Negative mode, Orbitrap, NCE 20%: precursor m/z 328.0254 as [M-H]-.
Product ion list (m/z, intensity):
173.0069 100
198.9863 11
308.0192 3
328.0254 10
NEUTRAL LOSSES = FH (hydrogen fluoride) to 308.0192
FORMULA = C14H10F3NO3S
SMILES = O=S(=O)(CC(=O)Nc1ccc(F)cc1F)c1ccc(F)cc1
